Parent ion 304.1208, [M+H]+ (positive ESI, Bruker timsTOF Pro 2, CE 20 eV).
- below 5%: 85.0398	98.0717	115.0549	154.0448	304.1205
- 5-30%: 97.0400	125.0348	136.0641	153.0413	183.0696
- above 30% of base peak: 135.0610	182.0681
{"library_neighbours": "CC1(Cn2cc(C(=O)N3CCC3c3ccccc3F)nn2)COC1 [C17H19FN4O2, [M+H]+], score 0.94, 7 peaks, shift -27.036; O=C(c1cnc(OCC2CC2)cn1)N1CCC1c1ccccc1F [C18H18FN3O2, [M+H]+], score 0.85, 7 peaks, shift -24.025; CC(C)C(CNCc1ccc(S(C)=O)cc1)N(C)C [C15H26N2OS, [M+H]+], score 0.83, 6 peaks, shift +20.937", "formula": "C14H14FN5O2", "fragments": "182.0681 C6H8N5O2+, 153.0413 C5H5N4O2+, 135.0610 C9H8F+", "groups": "amide; benzene ring; aryl fluoride", "smiles": "NC(=O)Cn1cc(C(=O)N2CCC2c2ccccc2F)nn1"}
